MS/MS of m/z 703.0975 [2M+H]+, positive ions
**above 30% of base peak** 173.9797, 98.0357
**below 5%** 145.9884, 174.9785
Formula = C13H13N5O3S2
Smiles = NC(=O)C1CN(C(=O)CSc2nnc(N)s2)c2ccccc2O1
Name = 4-{2-[(5-amino-1,3,4-thiadiazol-2-yl)sulfanyl]acetyl}-3,4-dihydro-2H-1,4-benzoxazine-2-carboxamide
Instrument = Bruker timsTOF Pro 2
Collision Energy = 60 eV
Ccs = 240.1
